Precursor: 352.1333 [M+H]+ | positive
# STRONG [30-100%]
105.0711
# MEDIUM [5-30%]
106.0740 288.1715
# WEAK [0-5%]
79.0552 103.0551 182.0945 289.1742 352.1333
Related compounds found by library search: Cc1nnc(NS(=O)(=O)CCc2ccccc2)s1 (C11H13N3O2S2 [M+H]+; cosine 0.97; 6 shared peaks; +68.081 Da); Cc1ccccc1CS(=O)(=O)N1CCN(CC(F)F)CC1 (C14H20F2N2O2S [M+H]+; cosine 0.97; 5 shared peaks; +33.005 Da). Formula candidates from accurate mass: C16H21N3O4S (+2.1 ppm), C18H23Cl2N3 (-2.5 ppm), C11H22ClN7O2S (+4.6 ppm), C16H21F4NOS (-5.6 ppm), C18H22ClNO4 (+6.5 ppm); 75 CHNOPSFCl formulas within 10 ppm. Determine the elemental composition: C16H21N3O4S. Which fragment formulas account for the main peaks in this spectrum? 105.0711 C8H9+. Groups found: sulfonamide, benzene ring, morpholine. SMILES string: Cc1cccc(CS(=O)(=O)N2CC(C)OC(c3nc(C)no3)C2)c1. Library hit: (2R,6R)-2-methyl-6-(3-methyl-1,2,4-oxadiazol-5-yl)-4-[(3-methylphenyl)methanesulfonyl]morpholine. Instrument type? Bruker timsTOF Pro 2. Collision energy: 20 eV. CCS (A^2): 175.0.
